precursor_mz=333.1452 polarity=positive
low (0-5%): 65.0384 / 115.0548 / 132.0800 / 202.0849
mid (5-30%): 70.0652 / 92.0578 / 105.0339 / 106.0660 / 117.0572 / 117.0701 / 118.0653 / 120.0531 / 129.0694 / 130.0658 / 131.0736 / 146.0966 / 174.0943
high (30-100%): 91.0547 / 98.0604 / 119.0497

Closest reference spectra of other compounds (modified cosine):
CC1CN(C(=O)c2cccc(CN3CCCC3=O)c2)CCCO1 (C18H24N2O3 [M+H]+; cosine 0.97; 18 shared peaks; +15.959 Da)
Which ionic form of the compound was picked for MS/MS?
[M+H]+
Molecular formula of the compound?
C17H20N2O5
Fragmentation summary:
131.0736 C9H9N+, 119.0497 C8H7O+, 118.0653 C8H8N+, 117.0701 C9H9+, 106.0660 C7H8N+, 98.0604 C5H8NO+, 91.0547 C7H7+, 70.0652 C4H8N+
Unsaturation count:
9
Top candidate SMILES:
O=C(O)C1COCCN1C(=O)c1cccc(CN2CCCC2=O)c1
Instrument:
Bruker timsTOF Pro 2
Collision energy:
60 eV
Collision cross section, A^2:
174.8
